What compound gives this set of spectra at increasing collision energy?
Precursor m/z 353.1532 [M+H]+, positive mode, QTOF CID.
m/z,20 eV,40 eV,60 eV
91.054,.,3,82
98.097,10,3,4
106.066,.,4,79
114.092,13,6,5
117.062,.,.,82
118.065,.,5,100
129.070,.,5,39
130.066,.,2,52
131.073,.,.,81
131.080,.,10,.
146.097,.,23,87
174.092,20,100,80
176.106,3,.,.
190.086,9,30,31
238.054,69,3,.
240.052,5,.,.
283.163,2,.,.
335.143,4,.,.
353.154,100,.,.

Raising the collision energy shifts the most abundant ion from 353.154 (C17H25N2O4S+) to 118.065 (C8H8N+).
Q: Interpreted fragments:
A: 238.054 C11H12NO3S+; 174.092 C11H12NO+; 146.097 C10H12N+; 131.073 C9H9N+; 130.066 C9H8N+; 129.070 C10H9+; 118.065 C8H8N+; 117.062 C5H11NS+
Q: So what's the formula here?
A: C17H24N2O4S
Q: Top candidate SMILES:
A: CC1CN(S(=O)(=O)c2ccc(N3CCCC3=O)cc2C)CC1CO
Q: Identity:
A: 1-(4-{[(3S,4S)-3-(hydroxymethyl)-4-methylpyrrolidin-1-yl]sulfonyl}-3-methylphenyl)pyrrolidin-2-one
